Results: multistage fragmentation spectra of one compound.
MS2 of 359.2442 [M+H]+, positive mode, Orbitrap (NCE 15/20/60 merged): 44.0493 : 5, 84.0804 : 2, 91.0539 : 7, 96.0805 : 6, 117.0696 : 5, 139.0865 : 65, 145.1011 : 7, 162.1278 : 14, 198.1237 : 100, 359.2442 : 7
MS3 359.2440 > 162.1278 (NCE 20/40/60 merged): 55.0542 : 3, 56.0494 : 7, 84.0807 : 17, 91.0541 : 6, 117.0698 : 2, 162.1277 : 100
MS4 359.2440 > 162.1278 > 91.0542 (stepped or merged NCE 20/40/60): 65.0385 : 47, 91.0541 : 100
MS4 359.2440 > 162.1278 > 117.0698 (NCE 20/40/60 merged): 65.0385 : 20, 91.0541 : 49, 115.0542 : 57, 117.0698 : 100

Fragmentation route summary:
C20H31N4O2+ -(C9H15N3O2)-> C11H16N+ -(C4H9N)-> C7H7+
C20H31N4O2+ -(C9H15N3O2)-> C11H16N+ -(C2H7N)-> C9H9+
{"formula": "C20H30N4O2", "smiles": "CNC(=O)CN1CCC(NC(=O)N2CCC(c3ccccc3)CC2)CC1"}
